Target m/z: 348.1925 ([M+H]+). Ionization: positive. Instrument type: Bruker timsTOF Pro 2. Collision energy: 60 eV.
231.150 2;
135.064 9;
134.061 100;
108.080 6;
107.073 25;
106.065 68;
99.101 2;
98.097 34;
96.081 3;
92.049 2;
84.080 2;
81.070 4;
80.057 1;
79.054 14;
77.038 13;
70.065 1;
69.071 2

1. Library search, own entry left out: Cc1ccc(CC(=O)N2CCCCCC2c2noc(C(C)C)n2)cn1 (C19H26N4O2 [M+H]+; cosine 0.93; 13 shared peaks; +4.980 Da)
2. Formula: C18H25N3O4
3. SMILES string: CC(=O)N(CC(=O)O)C1CCCN(C(=O)Cc2ccc(C)nc2)CC1
